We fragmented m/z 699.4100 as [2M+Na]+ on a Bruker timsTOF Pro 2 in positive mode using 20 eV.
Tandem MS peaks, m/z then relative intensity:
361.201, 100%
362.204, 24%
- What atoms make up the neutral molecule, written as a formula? C20H26N4O
